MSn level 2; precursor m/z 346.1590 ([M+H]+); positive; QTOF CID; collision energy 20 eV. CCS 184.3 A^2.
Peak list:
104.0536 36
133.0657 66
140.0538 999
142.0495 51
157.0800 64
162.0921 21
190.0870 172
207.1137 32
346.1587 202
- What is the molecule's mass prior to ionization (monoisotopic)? 345.1511
- Candidate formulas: C18H23N3O2S (+1.8 ppm), C10H19N9O5 (+2.3 ppm), C12H23ClF3N5O (-7.5 ppm); 57 CHNOPSFCl formulas within 10 ppm
- Formula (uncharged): C18H23N3O2S
- Major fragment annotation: 207.1137 C11H15N2O2+, 190.0870 C11H12NO2+, 157.0800 C7H13N2S+, 140.0538 C7H10NS+, 133.0657 C9H9O+
- Moieties: amide, benzene ring, thiazole
- Putative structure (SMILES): Cc1cc(C)cc(C(=O)NCC(=O)NC(C)(C)c2nc(C)cs2)c1
- Identified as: 2-[(3,5-dimethylphenyl)formamido]-N-[2-(4-methyl-1,3-thiazol-2-yl)propan-2-yl]acetamide
